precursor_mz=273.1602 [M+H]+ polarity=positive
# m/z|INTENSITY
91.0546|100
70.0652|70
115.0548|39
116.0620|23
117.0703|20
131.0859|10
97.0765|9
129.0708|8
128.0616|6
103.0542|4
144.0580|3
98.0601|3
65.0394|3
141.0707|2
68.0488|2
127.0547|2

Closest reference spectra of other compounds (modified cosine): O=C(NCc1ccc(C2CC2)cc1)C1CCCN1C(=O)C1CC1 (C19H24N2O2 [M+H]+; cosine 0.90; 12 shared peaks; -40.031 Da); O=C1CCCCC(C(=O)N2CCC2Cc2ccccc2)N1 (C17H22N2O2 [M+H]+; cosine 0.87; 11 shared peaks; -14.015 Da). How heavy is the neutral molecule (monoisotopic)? 272.1525. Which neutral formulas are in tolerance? C16H20N2O2 (+1.6 ppm), C13H24ClF3 (+3.9 ppm), C10H22F2N2O4 (-6.8 ppm); 13 CHNOPSFCl formulas within 10 ppm. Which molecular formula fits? C16H20N2O2. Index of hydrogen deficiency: 8. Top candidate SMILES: O=C(CC1CC1c1ccccc1)NC1CCCNC1=O. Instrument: Bruker timsTOF Pro 2. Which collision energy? 60 eV. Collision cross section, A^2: 160.7.
